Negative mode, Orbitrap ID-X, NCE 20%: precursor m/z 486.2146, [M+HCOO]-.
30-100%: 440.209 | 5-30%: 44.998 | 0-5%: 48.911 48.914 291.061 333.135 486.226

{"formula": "C26H27N5O2", "precursor_ion": "C27H28N5O4-", "fragments": "440.209 C26H26N5O2-", "smiles": "c12cccnc1N=C(NCc1ccccc1)C1(CCCN(C(=O)c3ccccc3OC)C1)N2"}
